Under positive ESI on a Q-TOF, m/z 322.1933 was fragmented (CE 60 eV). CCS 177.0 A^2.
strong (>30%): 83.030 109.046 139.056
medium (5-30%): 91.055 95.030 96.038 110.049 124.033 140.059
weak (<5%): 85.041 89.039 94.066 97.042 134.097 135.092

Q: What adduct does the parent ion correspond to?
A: [M+H]+
Q: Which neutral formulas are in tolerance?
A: C14H25F2N3O3 (-1.2 ppm), C17H24FN3O2 (+2.4 ppm), C20H23N3O (+6.0 ppm), C14H25F6N (-9.6 ppm), C15H32NO2PS (-9.7 ppm); 17 CHNOPSFCl formulas within 10 ppm
Q: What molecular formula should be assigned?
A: C17H24FN3O2
Q: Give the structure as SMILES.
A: COc1cc(F)cc(CN2CCC3C(C2)NC(=O)N3C(C)C)c1
